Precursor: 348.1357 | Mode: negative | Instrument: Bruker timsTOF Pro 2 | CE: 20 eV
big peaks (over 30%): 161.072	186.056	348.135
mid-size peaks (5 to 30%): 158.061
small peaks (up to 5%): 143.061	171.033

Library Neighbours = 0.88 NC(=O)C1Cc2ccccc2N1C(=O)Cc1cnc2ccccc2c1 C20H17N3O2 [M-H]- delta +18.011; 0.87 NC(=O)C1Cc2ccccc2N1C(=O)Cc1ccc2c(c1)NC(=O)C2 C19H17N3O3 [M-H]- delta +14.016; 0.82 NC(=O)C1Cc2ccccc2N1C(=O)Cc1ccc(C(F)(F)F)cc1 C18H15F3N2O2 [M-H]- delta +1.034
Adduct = [M-H]-
Formula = C20H19N3O3
Precursor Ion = C20H18N3O3-
Fragments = 186.056 C11H8NO2-, 171.033 C10H5NO2-, 161.072 C9H9N2O-, 158.061 C10H8NO-
Smiles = COc1cccc2[nH]cc(CC(=O)N3c4ccccc4CC3C(N)=O)c12
